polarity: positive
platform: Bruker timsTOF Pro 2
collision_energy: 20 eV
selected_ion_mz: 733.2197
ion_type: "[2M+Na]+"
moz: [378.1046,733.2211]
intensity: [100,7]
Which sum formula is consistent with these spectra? C16H16F3N3O3
